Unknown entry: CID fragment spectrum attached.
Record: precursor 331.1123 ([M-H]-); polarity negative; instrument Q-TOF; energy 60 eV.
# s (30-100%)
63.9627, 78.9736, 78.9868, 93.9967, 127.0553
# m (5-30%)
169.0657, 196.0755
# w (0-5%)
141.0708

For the [M-H]- case the neutral comes to 331.1123 + 1.0073 = 332.1196 Da.
Elemental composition C17H20N2O3S (+0.3 ppm, RDBE 9), picked from 72 formulas within 10 ppm.
Assign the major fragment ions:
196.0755 C13H10NO-, loss of C4H9NO2S
169.0657 C12H9O-, loss of C5H10N2O2S
127.0553 C10H7-, loss of C7H12N2O3S
93.9967 CH4NO2S-, loss of C16H15NO
78.9868 CH3O2S-, loss of C16H16N2O
78.9736 HNO2S-, loss of C17H18NO
63.9627 O2S-, loss of C17H19N2O
Q: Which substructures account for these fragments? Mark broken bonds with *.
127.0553 *c1ccc2ccccc2c1
93.9967 *N(*)S(C)(=O)=O
78.9868 *S(C)(=O)=O
Compound: CS(=O)(=O)N1CCC(NC(=O)c2ccc3ccccc3c2)CC1; Formula: C17H20N2O3S
